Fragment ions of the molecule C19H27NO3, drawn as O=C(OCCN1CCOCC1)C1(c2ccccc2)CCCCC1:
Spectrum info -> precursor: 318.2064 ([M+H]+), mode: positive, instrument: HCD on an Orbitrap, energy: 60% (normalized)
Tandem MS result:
Small peaks [below 5%]: [67.0541 [C5H7+], 84.0807 [C5H10N+], 105.0335 [C7H5O+], 117.0699 [C9H9+]]
Mid-size peaks [5-30%]: [70.0650 [C4H8N+], 73.0283 [C3H5O2+], 81.0697 [C6H9+], 114.0914 [C6H12NO+], 149.0600 [C9H9O2+], 159.1172 [C12H15+]]
Big peaks [above 30% of base peak]: [91.0540 [C7H7+]]
